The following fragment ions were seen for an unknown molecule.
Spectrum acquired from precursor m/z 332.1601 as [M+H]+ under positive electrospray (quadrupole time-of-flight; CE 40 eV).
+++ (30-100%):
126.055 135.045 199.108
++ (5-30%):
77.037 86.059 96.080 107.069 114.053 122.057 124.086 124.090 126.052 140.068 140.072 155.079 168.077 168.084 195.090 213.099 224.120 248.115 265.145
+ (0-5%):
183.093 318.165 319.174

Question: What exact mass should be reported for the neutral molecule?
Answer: 331.1532
Question: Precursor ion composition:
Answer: C17H22N3O4+
Question: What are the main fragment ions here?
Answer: 140.072 C7H10NO2+, 135.045 C8H7O2+, 126.055 C6H8NO2+
Question: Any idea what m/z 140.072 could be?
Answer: C7H10NO2+
Question: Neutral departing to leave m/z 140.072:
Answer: C10H12N2O2
Question: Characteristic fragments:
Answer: 135.045 = methylenedioxybenzyl or methoxybenzoyl
Question: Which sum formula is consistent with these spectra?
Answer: C17H21N3O4
Question: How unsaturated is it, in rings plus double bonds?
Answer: 9
Question: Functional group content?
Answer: amide, lactam, methoxy, benzene ring
Question: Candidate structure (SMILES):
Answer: CNC(=O)C1CC(=O)N(C2CN(C(=O)c3ccc(OC)cc3)C2)C1
Question: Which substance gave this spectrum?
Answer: 1-[1-(4-methoxybenzoyl)azetidin-3-yl]-N-methyl-5-oxopyrrolidine-3-carboxamide
